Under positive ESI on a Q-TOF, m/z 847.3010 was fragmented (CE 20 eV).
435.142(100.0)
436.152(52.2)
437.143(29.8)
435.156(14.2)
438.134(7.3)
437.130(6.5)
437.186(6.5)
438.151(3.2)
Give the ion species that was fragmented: [2M+Na]+. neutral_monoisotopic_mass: 412.1554. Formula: C23H25ClN2O3.
